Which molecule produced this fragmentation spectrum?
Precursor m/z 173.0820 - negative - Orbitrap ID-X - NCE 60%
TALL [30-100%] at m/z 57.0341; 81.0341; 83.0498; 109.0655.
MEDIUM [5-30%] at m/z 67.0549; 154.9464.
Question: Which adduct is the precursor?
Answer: [M-H]-
Question: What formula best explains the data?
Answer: C8H14O4
Question: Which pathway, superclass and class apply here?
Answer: Fatty acids > Fatty Acids and Conjugates > Dicarboxylic acids
Question: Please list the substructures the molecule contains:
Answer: carboxylic acid
Question: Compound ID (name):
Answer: Octanedioic acid
Question: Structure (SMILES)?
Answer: O=C(O)CCCCCCC(=O)O
